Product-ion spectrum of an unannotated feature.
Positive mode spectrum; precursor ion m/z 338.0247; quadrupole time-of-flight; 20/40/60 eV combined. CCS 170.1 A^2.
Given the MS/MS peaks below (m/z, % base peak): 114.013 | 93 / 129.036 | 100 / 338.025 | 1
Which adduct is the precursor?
[M+H]+
What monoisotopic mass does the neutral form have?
337.0167
Ion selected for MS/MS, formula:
C11H11F3N3O2S2+
Neutral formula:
C11H10F3N3O2S2
From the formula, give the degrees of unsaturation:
7
Which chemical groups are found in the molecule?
sulfonamide; thioether; benzene ring; pyrazole; trifluoromethyl
Assigned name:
N-[4-(methylsulfanyl)-1H-pyrazol-3-yl]-4-(trifluoromethyl)benzene-1-sulfonamide
Structure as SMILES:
CSc1c[nH]nc1NS(=O)(=O)c1ccc(C(F)(F)F)cc1
